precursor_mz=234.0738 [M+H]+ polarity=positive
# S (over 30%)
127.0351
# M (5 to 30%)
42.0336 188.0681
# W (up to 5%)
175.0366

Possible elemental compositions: C10H10F3NO2 (+0.7 ppm), C8H7N7O2 (+1.7 ppm), C8H15N3OS2 (+3.7 ppm), C5H11ClF3N5 (+4.4 ppm); 6 CHNOPSFCl formulas within 5 ppm. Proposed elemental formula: C10H10F3NO2. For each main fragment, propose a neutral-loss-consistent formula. 188.0681 C9H9F3N+; 175.0366 C8H6F3O+; 127.0351 C7H5F2+; 42.0336 C2H4N+. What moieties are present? carboxylic acid; secondary amine; benzene ring; trifluoromethyl. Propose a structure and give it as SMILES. FC(F)(F)c1ccc(C(NC)C(=O)O)cc1. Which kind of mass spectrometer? Orbitrap ID-X. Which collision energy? 60% (normalized).
